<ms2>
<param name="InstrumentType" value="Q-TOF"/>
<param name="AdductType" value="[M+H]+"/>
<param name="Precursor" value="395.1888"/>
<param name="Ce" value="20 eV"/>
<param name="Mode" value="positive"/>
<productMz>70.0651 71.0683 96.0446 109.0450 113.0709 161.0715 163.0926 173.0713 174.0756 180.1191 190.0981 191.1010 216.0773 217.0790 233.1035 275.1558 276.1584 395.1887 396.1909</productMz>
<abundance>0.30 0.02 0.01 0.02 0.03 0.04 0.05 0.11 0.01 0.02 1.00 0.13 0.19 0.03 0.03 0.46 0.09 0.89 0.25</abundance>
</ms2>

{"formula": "C22H23FN4O2", "smiles": "N#Cc1ccc(OC2CCN(C(=O)NCC3(c4ccccc4F)CCC3)C2)nc1", "name": "3-[(5-cyanopyridin-2-yl)oxy]-N-{[1-(2-fluorophenyl)cyclobutyl]methyl}pyrrolidine-1-carboxamide"}
